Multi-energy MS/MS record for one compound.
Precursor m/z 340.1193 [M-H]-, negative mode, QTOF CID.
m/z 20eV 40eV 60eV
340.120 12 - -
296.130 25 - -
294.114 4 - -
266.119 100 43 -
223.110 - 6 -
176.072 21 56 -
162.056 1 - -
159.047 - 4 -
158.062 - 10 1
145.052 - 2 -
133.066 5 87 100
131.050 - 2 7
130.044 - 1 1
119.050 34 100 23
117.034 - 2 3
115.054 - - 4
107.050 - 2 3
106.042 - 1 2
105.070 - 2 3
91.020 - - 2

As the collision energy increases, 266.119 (C17H16NO2-) gives way to 133.066 (C9H9O-) as the dominant ion.
Formula	C19H19NO5
Smiles	COc1ccc(CNC(=O)C2CCOc3ccccc32)cc1C(=O)O
